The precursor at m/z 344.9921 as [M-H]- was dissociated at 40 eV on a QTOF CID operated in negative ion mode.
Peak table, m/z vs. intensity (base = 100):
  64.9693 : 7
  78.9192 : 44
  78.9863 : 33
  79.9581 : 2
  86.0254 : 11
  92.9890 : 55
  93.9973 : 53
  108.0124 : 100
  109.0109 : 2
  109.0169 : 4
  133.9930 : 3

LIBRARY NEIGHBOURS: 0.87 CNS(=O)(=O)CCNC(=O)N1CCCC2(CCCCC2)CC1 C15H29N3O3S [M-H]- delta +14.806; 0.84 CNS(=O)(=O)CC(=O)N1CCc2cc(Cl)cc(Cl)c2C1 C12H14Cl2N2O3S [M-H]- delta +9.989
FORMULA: C12H15BrN2O3S
DIAGNOSTIC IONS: 78.9192 = bromide
SMILES: CNS(=O)(=O)CC(=O)N1CCc2c(Br)cccc2C1
NAME: 2-(5-bromo-1,2,3,4-tetrahydroisoquinolin-2-yl)-N-methyl-2-oxoethane-1-sulfonamide
